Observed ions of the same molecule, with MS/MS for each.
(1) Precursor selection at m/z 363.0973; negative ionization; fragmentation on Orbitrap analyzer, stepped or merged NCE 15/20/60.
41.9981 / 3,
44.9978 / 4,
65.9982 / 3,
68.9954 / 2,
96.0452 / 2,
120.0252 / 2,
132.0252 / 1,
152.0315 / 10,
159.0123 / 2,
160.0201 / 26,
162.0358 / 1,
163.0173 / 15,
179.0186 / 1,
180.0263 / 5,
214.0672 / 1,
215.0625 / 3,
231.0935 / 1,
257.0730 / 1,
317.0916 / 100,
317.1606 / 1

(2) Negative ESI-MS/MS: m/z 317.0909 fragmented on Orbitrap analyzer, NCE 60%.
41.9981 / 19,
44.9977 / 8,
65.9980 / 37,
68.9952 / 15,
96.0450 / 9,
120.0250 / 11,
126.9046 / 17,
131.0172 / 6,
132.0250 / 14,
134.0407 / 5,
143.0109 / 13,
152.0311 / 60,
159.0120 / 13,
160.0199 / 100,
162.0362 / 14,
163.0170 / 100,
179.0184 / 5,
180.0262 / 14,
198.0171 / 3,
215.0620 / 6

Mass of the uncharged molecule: 318.0991 from 363.0973 as [M+HCOO]-; 318.0982 from 317.0909 as [M-H]-.
- Chemical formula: C14H14F4N2O2
- Annotated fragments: from the [M+HCOO]- precursor, 317.0916 C14H13F4N2O2-; 180.0263 C9H4F2NO-; 163.0173 C7H3F4-; 160.0201 C9H3FNO-; 152.0315 C8H4F2N-
- Suggested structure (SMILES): c1(CNC(=O)C2CCCC(=O)N2)ccc(F)cc1C(F)(F)F
